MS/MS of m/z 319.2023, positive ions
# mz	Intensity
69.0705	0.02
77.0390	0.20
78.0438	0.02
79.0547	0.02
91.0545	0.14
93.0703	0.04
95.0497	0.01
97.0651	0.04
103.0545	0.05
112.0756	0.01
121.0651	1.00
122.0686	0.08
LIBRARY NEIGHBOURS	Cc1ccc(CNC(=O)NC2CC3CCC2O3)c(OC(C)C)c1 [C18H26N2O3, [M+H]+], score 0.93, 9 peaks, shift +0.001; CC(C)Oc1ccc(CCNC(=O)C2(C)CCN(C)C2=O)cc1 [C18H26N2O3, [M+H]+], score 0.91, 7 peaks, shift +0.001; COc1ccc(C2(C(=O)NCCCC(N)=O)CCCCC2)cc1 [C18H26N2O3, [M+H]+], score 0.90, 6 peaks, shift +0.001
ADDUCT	[M+H]+
CANDIDATE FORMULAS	C11H26N8OS (0.0 ppm), C18H26N2O3 (+2.1 ppm), C12H27N6O2P (+5.4 ppm), C16H23FN6 (-5.7 ppm), C18H26F4 (-6.4 ppm); 17 CHNOPSFCl formulas within 10 ppm
FORMULA	C18H26N2O3
FRAGMENTS	121.0651 C8H9O+, 103.0545 C8H7+, 97.0651 C6H9O+, 93.0703 C7H9+, 91.0545 C7H7+, 77.0390 C6H5+
DIAGNOSTIC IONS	91.0545 = benzyl/tropylium, 77.0390 = phenyl
SMILES	CCCOc1ccc(CNC(=O)N2CCC23CCOC3)c(C)c1
NAME	N-[(2-methyl-4-propoxyphenyl)methyl]-6-oxa-1-azaspiro[3.4]octane-1-carboxamide
INSTRUMENT	Bruker timsTOF Pro 2
COLLISION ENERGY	60 eV
CCS	187.3
